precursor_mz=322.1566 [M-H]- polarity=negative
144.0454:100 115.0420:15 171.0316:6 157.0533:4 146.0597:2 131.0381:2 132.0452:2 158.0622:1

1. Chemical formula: C19H21N3O2
2. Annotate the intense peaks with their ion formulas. 171.0316 C10H5NO2-; 157.0533 C10H7NO-; 144.0454 C9H6NO-; 115.0420 C8H5N-
3. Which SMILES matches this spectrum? COc1cccc2[nH]cc(CC(=O)N(C)CCc3ccccn3)c12
4. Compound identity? 2-(4-methoxy-1H-indol-3-yl)-N-methyl-N-[2-(pyridin-2-yl)ethyl]acetamide
5. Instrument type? Bruker timsTOF Pro 2
6. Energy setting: 60 eV
7. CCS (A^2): 172.8
